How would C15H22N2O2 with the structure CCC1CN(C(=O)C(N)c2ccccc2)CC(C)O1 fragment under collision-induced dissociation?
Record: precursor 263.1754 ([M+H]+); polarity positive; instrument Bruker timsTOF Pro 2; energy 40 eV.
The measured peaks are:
77.0392 3 C6H5+
79.0554 9 C6H7+
91.0553 100 C7H7+
106.0660 46 C7H8N+
118.0662 5 C8H8N+
130.1240 3 C7H16NO+
131.0866 4
146.0973 13 C10H12N+
160.1133 2 C11H14N+
218.1549 79 C14H20NO+
